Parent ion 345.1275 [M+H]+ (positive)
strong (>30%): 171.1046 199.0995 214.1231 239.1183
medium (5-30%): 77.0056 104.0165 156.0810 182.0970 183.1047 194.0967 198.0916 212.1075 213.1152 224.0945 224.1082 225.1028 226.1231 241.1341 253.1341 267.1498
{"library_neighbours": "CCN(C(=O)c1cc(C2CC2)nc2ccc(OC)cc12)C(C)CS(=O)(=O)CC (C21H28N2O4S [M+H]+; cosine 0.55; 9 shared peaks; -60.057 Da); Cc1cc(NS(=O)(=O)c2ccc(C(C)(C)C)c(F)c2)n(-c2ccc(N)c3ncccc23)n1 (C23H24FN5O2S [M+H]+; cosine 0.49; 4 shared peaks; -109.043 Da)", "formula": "C18H20N2O3S", "precursor_ion": "C18H21N2O3S+", "fragments": "239.1183 C15H15N2O+; 199.0995 C13H13NO+; 171.1046 C12H13N+", "smiles": "COc1ccc2nc(C3CC3)cc(C(=O)N3CC[S+]([O-])CC3)c2c1", "instrument": "Orbitrap ID-X", "collision_energy": "60% (normalized)"}
